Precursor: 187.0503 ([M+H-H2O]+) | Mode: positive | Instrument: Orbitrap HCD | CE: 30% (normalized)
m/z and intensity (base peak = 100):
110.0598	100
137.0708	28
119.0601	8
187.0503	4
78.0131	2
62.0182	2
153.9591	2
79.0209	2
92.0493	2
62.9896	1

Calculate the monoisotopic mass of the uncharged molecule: 204.0535. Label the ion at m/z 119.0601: C7H7N2+. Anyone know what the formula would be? C10H8N2O3. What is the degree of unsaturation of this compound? 8. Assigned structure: Cc1ccn2c(=O)c(C(=O)O)cnc2c1. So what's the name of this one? 8-methyl-4-oxo-4H-pyrido[1,2-a]pyrimidine-3-carboxylic acid.
